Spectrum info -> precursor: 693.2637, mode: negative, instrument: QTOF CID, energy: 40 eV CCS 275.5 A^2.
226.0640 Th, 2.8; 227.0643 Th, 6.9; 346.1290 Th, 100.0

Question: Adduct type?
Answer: [2M-H]-
Question: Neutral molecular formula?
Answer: C17H16F3N5
Question: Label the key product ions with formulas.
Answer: 346.1290 C17H15F3N5-
Question: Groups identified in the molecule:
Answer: secondary amine, benzene ring, pyridine, trifluoromethyl
Question: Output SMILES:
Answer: Cc1ncccc1CNC(c1cccc(C(F)(F)F)c1)c1nnc[nH]1
